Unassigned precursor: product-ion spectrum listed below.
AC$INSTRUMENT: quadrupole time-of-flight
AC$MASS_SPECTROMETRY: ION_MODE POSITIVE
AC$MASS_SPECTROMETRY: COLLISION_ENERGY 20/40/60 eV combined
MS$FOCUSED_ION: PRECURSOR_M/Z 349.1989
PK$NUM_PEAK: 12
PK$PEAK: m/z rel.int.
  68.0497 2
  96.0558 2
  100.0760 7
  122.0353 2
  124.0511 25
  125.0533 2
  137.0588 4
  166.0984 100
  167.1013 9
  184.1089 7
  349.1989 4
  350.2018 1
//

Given [M+H]+, one obtains M = 349.1989 - 1.0073 = 348.1916 Da.
Entry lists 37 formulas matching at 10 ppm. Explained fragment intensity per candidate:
C13H25FN6O4 -1.5 ppm, 98%
C16H24N6O3 +1.8 ppm, 99%
C14H26F2N6S +2.4 ppm, 99%
C10H25N10O2P +4.8 ppm, 99%
C16H29FN2O3S +9.6 ppm, 99%
Tied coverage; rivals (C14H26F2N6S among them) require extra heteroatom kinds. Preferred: C16H24N6O3, +1.8 ppm, RDBE 8.
Formulas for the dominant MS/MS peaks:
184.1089 C8H14N3O2+, loss of C8H11N3O
166.0984 C8H12N3O+, loss of C8H13N3O2
124.0511 C5H6N3O+, loss of C11H19N3O2
100.0760 C5H10NO+, loss of C11H15N5O2
Verdict: c1(NC(=O)N2CC(OC)CC2c2nc(C)no2)cc(CCC)nn1C (formula C16H24N6O3).
